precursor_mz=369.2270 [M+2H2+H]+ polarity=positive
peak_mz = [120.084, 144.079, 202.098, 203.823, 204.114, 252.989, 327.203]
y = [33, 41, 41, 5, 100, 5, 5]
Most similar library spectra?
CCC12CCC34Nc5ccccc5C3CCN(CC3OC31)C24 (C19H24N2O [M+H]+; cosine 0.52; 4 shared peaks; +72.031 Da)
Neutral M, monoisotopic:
364.1899
Which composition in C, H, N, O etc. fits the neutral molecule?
C21H24N4O2
Key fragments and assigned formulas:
204.114 C11H14N3O+, 202.098 C11H12N3O+
Which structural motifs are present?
urea; benzene ring; pyridine; pyrrolidine; furan
Best-matching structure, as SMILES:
CN(Cc1cc2ccccc2o1)C(=O)NCc1ccnc(N2CCCC2)c1
MS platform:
Bruker timsTOF Pro 2
Which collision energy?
40 eV
